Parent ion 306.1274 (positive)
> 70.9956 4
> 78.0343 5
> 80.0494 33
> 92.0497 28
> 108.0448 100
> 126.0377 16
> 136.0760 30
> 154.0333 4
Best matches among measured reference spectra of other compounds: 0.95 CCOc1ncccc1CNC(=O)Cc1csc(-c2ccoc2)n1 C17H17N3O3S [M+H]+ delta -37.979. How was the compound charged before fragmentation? [M+H]+. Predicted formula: C15H19N3O2S. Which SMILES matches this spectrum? CCOc1ncccc1CNC(=O)Cc1csc(CC)n1. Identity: N-[(2-ethoxypyridin-3-yl)methyl]-2-(2-ethyl-1,3-thiazol-4-yl)acetamide. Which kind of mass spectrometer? Bruker timsTOF Pro 2. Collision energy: 40 eV. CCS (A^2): 176.0.
